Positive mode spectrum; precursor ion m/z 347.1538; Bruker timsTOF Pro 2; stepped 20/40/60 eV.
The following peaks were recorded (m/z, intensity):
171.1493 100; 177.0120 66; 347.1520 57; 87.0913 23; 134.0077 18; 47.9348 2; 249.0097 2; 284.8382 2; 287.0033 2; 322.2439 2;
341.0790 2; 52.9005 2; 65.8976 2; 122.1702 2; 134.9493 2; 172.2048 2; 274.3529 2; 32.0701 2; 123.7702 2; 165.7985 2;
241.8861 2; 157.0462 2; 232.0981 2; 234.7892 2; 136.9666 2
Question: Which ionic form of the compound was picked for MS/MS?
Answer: [M+H]+
Question: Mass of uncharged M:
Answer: 346.1463
Question: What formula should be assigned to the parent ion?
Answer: C17H23N4O2S+
Question: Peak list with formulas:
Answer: 177.0120 C8H5N2OS+, 171.1493 C9H19N2O+, 87.0913 C4H11N2+
Question: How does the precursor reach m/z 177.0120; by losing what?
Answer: C9H18N2O
Question: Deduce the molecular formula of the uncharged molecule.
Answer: C17H22N4O2S
Question: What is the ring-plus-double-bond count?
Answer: 9
Question: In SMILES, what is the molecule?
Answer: C1CN(C(=O)c2c[nH]nc2-c2ccsc2)CCN1C1CCOCC1
